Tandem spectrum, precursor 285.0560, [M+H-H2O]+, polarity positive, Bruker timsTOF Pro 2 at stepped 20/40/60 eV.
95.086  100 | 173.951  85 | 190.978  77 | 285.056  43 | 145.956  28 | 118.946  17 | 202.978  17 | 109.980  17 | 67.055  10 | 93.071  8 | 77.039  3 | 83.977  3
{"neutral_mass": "302.0589", "candidate_formulas": "C8H13ClF2N4O4 (-0.2 ppm), C13H16Cl2N2O2 (+1.3 ppm), C11H14F4O3S (-2.3 ppm), C17H7FN4O (-3.6 ppm); 67 CHNOPSFCl formulas within 10 ppm", "formula": "C13H16Cl2N2O2", "fragments": "190.978 C6H5Cl2N2O+; 173.951 C6H2Cl2NO+; 95.086 C7H11+", "name": "3,5-dichloro-N-[(1-hydroxycyclohexyl)methyl]pyridine-4-carboxamide", "smiles": "O=C(NCC1(O)CCCCC1)c1c(Cl)cncc1Cl"}
